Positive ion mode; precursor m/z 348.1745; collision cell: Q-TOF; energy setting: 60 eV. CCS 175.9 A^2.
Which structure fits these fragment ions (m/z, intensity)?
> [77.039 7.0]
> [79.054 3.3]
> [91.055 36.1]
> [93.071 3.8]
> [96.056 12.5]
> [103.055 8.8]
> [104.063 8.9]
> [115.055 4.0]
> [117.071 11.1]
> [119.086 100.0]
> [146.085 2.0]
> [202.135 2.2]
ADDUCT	[M+H]+
PRECURSOR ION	C18H26N3O2S+
DIAGNOSTIC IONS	91.055 = benzyl/tropylium, 77.039 = phenyl
FORMULA	C18H25N3O2S
SMILES	Cc1cc(C)cc(CS(=O)(=O)c2nnc(C)n2C2CCCCC2)c1
